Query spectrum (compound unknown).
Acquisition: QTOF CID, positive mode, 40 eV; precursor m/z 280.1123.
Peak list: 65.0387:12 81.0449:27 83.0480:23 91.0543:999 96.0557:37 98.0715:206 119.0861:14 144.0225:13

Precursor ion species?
[M+H]+
Proposed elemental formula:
C13H17N3O2S
Translate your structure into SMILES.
CC(CS(=O)(=O)Nc1ccnn1C)c1ccccc1
